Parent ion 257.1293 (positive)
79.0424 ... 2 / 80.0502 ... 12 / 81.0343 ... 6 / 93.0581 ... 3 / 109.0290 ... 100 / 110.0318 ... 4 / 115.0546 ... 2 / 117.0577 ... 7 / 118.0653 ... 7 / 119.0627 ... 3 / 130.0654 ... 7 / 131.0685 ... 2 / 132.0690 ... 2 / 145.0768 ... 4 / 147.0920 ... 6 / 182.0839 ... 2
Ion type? [M+H]+. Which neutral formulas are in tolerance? C8H16N8S (+0.6 ppm), C7H18ClFN6O (+2.2 ppm), C15H16N2O2 (+3.3 ppm), C12H20ClF3 (+5.7 ppm); 19 CHNOPSFCl formulas within 10 ppm. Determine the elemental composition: C15H16N2O2. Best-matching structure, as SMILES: Cc1ccoc1C(=O)N1CCCC1c1cccnc1. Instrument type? Bruker timsTOF Pro 2. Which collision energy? 60 eV. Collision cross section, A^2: 162.7.
